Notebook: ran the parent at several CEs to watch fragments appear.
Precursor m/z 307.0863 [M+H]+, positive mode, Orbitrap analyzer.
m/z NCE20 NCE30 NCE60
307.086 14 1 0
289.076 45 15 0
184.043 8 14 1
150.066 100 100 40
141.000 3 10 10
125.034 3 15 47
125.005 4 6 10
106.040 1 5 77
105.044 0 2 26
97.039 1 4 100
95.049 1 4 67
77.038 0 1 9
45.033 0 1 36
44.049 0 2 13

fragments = 289.076 C13H13N4O2S+, 184.043 C8H10NO2S+, 150.066 C7H8N3O+, 141.000 C6H5O2S+, 125.005 C6H5OS+, 106.040 C5H4N3+, 44.049 C2H6N+
formula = C13H14N4O3S
smiles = O=C(NCCNS(=O)(=O)c1ccccc1)c1cnccn1
